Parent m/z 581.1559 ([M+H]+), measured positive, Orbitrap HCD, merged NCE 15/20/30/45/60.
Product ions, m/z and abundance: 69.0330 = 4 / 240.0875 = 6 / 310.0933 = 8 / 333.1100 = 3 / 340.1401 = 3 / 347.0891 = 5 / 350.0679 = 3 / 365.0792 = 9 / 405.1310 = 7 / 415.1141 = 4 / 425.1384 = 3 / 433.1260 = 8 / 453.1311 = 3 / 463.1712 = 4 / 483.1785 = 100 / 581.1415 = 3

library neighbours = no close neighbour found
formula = C23H26FN6O9P
fragments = 483.1785 C23H24FN6O5+; 433.1260 C21H17N6O5+; 350.0679 C17H9FN5O3+; 69.0330 C4H5O+
class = Aniline and substituted anilines
name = Fostamatinib
smiles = COc1cc(Nc2ncc(F)c(Nc3ccc4c(n3)N(COP(=O)(O)O)C(=O)C(C)(C)O4)n2)cc(OC)c1OC
